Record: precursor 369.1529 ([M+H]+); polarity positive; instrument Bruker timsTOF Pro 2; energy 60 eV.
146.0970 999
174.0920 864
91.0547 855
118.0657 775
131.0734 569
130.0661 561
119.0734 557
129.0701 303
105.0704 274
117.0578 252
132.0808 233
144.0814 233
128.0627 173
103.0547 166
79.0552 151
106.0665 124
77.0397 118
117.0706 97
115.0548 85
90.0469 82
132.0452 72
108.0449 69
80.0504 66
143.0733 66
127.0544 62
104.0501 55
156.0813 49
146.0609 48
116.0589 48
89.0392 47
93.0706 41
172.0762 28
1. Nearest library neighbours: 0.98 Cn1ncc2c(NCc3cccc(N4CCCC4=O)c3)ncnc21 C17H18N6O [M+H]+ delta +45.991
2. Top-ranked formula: C20H18F2N4O
3. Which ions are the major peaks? 174.0920 C11H12NO+, 132.0808 C9H10N+, 129.0701 C10H9+, 103.0547 C8H7+, 91.0547 C7H7+
4. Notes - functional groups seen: lactam, benzene ring, pyrimidine
5. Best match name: 1-[3-({[2-(difluoromethyl)quinazolin-4-yl]amino}methyl)phenyl]pyrrolidin-2-one
6. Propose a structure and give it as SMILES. O=C1CCCN1c1cccc(CNc2nc(C(F)F)nc3ccccc23)c1
